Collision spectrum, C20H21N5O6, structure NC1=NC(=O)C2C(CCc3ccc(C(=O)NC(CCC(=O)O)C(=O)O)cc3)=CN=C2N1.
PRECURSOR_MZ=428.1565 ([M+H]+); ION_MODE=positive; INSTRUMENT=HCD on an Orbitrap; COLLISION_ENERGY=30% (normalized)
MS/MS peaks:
strong (>30%): 163.0614 299.1140
medium (5-30%): 119.0489
weak (<5%): 281.1037
